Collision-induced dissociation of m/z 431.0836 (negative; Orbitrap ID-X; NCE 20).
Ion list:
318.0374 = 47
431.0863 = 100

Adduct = [M-H]-
Formula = C21H21ClN2O4S
Fragments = 318.0374 C16H13ClNO2S-
Rdbe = 12
Smiles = O=C(CS(=O)(=O)c1cn(Cc2ccc(Cl)cc2)c2ccccc12)N1CCOCC1
